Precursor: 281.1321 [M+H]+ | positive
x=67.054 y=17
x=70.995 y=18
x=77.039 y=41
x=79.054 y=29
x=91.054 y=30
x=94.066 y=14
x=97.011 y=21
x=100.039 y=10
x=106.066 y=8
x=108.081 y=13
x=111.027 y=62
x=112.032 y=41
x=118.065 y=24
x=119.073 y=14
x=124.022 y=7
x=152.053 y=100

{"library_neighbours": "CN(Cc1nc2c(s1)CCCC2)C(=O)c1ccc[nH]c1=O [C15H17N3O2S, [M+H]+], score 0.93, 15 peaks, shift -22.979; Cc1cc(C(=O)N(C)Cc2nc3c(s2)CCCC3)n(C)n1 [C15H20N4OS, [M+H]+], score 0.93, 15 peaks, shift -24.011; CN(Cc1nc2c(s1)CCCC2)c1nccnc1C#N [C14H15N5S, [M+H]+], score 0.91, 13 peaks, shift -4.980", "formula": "C14H20N2O2S", "fragments": "152.053 C8H10NS+, 79.054 C6H7+, 67.054 C5H7+", "groups": "lactone; tertiary amine; thiazole", "smiles": "CC1CC(N(C)Cc2nc3c(s2)CCCC3)C(=O)O1", "instrument": "Bruker timsTOF Pro 2", "collision_energy": "60 eV", "ccs": "162.5"}
